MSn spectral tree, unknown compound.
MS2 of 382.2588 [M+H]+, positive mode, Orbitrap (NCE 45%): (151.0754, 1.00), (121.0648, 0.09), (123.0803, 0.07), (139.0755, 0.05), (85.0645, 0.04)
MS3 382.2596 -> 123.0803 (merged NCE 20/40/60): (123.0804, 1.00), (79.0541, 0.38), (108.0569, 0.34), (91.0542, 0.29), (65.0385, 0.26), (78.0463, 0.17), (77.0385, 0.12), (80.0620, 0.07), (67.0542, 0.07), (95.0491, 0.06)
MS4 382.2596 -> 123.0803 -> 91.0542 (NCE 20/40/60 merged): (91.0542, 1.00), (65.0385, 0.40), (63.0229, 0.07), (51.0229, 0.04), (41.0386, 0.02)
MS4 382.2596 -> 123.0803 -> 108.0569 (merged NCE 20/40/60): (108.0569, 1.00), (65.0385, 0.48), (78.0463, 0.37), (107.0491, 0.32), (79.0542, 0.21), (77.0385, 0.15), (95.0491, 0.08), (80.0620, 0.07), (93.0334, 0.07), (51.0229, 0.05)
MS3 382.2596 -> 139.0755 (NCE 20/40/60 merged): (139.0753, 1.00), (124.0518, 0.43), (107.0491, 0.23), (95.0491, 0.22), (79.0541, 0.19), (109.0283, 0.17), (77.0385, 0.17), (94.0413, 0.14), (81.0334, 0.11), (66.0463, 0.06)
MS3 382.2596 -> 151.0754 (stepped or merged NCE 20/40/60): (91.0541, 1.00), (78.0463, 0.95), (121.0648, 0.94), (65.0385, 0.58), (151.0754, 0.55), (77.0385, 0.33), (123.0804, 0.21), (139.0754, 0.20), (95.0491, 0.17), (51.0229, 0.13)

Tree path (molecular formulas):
C21H36NO5+ -(C13H25NO4)-> C8H11O+ -(CH4O)-> C7H7+
C21H36NO5+ -(C13H25NO4)-> C8H11O+ -(CH3)-> C7H8O+
C21H36NO5+ -(C13H25NO3)-> C8H11O2+
C21H36NO5+ -(C12H25NO3)-> C9H11O2+
Formula: C21H35NO5
Best-matching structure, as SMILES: COc1ccc(OC)c(COCC(O)CN2C(C)(C)CC(O)CC2(C)C)c1
